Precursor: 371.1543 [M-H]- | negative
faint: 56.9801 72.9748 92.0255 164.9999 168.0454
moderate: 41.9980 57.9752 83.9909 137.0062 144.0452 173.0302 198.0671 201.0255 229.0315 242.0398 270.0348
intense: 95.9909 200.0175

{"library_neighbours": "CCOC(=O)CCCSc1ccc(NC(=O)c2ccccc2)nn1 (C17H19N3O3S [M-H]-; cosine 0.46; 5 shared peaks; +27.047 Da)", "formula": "C19H24N4O2S", "smiles": "CC(C)N(C(=O)CSc1ccc(NC(=O)c2ccccc2)nn1)C(C)C", "instrument": "Orbitrap ID-X", "collision_energy": "NCE 60%"}
